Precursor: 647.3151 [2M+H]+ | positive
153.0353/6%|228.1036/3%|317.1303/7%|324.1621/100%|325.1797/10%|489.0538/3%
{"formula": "C17H22FNO4", "fragments": "228.1036 C11H15FNO3+", "groups": "amide; methoxy; benzene ring; morpholine; aryl fluoride", "smiles": "COc1ccc(C(=O)N2CC(C)OC3(CCOCC3)C2)cc1F", "instrument": "Bruker timsTOF Pro 2", "collision_energy": "20/40/60 eV combined", "ccs": "242.9"}
